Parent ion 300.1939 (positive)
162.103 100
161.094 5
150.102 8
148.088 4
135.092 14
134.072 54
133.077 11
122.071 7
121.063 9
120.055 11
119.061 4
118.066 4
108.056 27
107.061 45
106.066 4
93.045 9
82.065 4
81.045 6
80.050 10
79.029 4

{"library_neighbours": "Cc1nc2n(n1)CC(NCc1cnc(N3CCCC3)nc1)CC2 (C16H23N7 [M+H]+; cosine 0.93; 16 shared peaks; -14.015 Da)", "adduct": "[M+H]+", "formula": "C15H21N7", "groups": "secondary amine; pyrrolidine; pyrimidine", "smiles": "C1CCN(c2ncc(CNC3CCc4ncnn4C3)cn2)C1", "instrument": "Bruker timsTOF Pro 2", "collision_energy": "60 eV", "ccs": "168.7"}
